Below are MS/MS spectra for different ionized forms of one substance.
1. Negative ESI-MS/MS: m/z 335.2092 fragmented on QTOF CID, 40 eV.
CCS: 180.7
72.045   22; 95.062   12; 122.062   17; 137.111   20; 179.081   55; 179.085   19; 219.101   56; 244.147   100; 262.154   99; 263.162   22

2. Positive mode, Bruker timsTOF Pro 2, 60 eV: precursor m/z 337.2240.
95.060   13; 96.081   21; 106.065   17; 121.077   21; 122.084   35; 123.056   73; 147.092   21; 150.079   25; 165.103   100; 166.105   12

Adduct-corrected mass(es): 336.2165 from 335.2092 as [M-H]-; 336.2167 from 337.2240 as [M+H]+.
FORMULA: C17H28N4O3
FRAGMENTS: from the [M+H]+ precursor, 165.103 C9H13N2O+; 150.079 C8H10N2O+; 147.092 C9H11N2+; 123.056 C6H7N2O+; 122.084 C7H10N2+
SMILES: CNC(=O)CC1(O)CCCN(C(=O)c2cn(C)nc2C(C)(C)C)C1
